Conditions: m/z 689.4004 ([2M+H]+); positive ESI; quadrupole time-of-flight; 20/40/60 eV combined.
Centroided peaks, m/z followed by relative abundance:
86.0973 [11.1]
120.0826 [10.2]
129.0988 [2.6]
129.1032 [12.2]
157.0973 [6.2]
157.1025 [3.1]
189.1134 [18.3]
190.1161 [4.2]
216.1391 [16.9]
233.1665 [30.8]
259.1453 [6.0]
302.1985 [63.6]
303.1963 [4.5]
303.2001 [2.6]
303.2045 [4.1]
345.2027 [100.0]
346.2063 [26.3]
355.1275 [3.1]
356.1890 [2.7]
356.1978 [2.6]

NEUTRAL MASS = 344.1961
FORMULA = C17H24N6O2
DIAGNOSTIC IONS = 86.0973 = leucine/isoleucine immonium
SMILES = CC(C)CC(NC(N)=O)C(=O)NCc1ccc(Cn2cncn2)cc1
NAME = 2-(carbamoylamino)-4-methyl-N-({4-[(1H-1,2,4-triazol-1-yl)methyl]phenyl}methyl)pentanamide
